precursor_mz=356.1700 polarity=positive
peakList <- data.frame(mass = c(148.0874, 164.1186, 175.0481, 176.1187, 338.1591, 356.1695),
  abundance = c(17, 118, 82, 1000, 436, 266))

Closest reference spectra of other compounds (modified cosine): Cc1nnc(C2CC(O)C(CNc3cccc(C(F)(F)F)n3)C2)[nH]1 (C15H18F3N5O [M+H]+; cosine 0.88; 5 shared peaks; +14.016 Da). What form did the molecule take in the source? [M+H]+. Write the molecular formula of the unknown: C16H20F3N5O. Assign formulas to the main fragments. 338.1591 C16H19F3N5+; 176.1187 C10H14N3+; 164.1186 C9H14N3+. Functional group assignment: alcohol, pyridine, trifluoromethyl. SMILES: C1(c2nnc(CC)[nH]2)CC(O)C(CNc2cccc(C(F)(F)F)n2)C1. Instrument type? Bruker timsTOF Pro 2. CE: 20 eV. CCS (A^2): 182.7.
